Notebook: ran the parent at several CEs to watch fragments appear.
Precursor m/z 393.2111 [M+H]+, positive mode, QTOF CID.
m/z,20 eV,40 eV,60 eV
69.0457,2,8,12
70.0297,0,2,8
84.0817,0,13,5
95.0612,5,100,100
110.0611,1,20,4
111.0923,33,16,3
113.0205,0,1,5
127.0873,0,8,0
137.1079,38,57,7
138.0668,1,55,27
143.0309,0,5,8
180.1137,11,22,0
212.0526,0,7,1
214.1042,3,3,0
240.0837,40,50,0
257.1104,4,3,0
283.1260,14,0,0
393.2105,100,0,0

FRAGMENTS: 283.1260 C14H17F2N2O2+; 240.0837 C12H12F2NO2+; 111.0923 C6H11N2+; 84.0817 C5H10N+; 69.0457 C3H5N2+
FORMULA: C20H26F2N4O2
SMILES: CC(NC(=O)N1CCC(Oc2ccc(F)cc2F)CC1)c1cnn(C(C)C)c1
